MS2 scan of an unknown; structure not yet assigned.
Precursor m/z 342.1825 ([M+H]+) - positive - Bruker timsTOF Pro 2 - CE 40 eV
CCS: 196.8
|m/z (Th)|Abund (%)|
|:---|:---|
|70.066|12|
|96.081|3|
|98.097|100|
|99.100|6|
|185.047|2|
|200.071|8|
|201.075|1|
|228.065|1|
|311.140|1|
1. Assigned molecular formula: C19H23N3O3
2. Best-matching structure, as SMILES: C1C(NC(=O)c2ccc(Oc3cccc(OC)c3)cn2)CCCN1C
